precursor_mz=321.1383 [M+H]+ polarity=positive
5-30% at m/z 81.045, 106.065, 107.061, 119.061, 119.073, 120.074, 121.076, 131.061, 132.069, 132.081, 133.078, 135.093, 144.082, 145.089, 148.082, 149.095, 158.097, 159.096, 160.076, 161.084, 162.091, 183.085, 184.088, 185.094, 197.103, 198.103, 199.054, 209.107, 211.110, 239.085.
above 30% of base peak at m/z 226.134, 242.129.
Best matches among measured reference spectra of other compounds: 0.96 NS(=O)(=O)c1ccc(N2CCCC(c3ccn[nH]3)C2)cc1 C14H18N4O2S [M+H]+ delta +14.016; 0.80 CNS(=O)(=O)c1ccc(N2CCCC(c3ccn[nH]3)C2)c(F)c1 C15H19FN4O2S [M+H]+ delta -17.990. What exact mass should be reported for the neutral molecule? 320.1307. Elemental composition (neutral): C15H20N4O2S. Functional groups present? aniline nitrogen; sulfonamide; benzene ring; piperidine; pyrazole. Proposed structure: CNS(=O)(=O)c1ccc(N2CCCC(c3ccn[nH]3)C2)cc1. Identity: N-methyl-4-[3-(1H-pyrazol-5-yl)piperidin-1-yl]benzene-1-sulfonamide. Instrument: Bruker timsTOF Pro 2. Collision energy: 40 eV. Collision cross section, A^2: 178.1.
